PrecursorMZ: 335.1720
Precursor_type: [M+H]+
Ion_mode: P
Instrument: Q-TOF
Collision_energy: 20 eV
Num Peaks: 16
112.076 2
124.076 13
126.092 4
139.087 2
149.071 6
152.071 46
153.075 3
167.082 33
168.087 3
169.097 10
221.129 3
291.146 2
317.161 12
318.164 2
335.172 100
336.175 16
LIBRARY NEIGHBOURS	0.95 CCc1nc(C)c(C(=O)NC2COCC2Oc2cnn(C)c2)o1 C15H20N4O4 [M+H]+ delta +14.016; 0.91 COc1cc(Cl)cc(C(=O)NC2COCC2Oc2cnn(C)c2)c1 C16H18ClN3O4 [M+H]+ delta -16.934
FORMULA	C16H22N4O4
FRAGMENTS	167.082 C8H11N2O2+, 152.071 C8H10NO2+, 124.076 C7H10NO+
SMILES	c1(C)nc(C(C)C)oc1C(=O)NC1COCC1Oc1cnn(C)c1
NAME	4-methyl-N-[(3S,4S)-4-[(1-methyl-1H-pyrazol-4-yl)oxy]oxolan-3-yl]-2-(propan-2-yl)-1,3-oxazole-5-carboxamide
